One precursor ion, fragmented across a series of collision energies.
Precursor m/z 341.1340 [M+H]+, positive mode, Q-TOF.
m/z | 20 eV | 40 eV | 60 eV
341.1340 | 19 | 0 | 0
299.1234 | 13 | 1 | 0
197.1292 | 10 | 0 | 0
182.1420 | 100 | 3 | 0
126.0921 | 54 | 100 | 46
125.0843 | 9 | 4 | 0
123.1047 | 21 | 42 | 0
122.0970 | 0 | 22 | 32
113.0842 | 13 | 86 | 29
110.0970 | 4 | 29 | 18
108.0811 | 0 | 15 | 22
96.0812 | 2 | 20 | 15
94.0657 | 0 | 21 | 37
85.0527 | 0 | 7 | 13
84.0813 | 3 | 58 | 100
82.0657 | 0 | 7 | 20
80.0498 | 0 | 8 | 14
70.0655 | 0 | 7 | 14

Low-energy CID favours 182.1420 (C10H18N2O+), whereas high-energy CID favours 84.0813 (C5H10N+).
1. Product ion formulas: 299.1234 C14H20FN2O2S+; 182.1420 C10H18N2O+; 126.0921 C7H12NO+; 123.1047 C8H13N+; 122.0970 C8H12N+; 113.0842 C6H11NO+; 110.0970 C7H12N+; 108.0811 C7H10N+
2. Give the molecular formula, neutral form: C16H21FN2O3S
3. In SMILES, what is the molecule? CC(=O)N(CC1CCCN1S(=O)(=O)c1ccccc1F)C1CC1
